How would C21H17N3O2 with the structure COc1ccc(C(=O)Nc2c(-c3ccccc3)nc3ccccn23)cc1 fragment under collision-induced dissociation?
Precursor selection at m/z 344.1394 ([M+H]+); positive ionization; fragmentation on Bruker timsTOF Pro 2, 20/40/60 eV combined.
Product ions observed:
strong (>30%): 135.0447 [C8H7O2+] 344.1397 [C21H18N3O2+]
medium (5-30%): 77.0386 [C6H5+] 209.0955 107.0494 [C7H7O+] 79.0416 92.0257
weak (<5%): 131.0607 208.0882 [C13H10N3+]
